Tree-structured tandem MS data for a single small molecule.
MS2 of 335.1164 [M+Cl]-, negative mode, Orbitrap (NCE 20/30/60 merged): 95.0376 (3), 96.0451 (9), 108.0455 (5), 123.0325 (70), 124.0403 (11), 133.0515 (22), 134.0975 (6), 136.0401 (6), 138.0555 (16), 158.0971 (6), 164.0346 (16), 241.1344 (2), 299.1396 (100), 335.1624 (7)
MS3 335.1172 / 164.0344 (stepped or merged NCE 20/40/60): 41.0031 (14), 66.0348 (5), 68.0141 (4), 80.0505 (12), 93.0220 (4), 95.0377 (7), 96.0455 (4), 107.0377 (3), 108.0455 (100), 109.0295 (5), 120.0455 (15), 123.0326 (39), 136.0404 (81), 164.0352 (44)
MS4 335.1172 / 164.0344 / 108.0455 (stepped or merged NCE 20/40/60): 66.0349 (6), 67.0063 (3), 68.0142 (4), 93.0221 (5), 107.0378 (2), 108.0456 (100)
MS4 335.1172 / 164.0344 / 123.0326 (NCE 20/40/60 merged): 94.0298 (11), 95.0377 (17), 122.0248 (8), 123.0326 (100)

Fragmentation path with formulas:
C17H20ClN2O3-, minus C9H14ClN gives C8H6NO3-, minus C2O2 gives C6H6NO-
C17H20ClN2O3-, minus C9H14ClN gives C8H6NO3-, minus C2HO gives C6H5NO2-
{"formula": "C17H20N2O3", "smiles": "Cc1[nH]ccc(=O)c1OCC(=O)Nc1ccc(C(C)C)cc1"}
